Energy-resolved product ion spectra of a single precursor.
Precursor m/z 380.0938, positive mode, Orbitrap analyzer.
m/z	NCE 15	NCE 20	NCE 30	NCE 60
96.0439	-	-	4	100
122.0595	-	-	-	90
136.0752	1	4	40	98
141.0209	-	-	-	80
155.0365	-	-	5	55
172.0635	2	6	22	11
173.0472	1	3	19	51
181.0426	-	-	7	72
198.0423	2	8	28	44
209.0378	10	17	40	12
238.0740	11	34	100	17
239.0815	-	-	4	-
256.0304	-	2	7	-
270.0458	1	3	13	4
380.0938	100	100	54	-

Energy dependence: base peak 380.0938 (C16H19ClN5O2S+) at low CE -> 96.0439 (C5H6NO+) at high CE.
Which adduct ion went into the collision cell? [M+H]+
Main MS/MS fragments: 270.0458 C11H13ClN3OS+; 238.0740 C11H13ClN3O+; 209.0378 C9H9N2O2S+; 198.0423 C8H9ClN3O+; 181.0426 C8H9N2OS+; 172.0635 C7H11ClN3+; 155.0365 C7H8ClN2+; 141.0209 C6H6ClN2+
What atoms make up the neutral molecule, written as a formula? C16H18ClN5O2S
Canonical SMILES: Cc1cnc2n(c1=O)C(CC(=O)N1CC(Cn3cc(Cl)cn3)C1)CS2
